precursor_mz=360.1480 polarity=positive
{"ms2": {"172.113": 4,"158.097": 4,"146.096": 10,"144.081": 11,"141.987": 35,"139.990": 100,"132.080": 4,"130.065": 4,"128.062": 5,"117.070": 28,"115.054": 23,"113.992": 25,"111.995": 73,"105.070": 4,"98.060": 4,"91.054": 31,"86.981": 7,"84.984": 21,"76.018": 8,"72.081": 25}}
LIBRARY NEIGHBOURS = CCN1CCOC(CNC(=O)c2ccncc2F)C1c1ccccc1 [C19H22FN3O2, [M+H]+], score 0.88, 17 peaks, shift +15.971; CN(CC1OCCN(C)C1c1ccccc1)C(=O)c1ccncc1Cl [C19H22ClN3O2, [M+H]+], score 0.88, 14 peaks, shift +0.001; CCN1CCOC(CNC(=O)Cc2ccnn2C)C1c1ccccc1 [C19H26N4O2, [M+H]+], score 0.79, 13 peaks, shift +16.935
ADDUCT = [M+H]+
NEUTRAL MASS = 359.1401
CANDIDATE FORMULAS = C19H22ClN3O2 (+1.9 ppm), C18H27Cl2NO2 (-3.2 ppm), C10H26N5O5PS (+4.2 ppm), C9H19F6N5O3 (+4.2 ppm); 69 CHNOPSFCl formulas within 10 ppm
FORMULA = C19H22ClN3O2
PRECURSOR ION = C19H23ClN3O2+
RDBE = 10
SMILES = CCN1CCOC(CNC(=O)c2ccncc2Cl)C1c1ccccc1
INSTRUMENT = Bruker timsTOF Pro 2
COLLISION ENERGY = 60 eV
CCS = 183.8
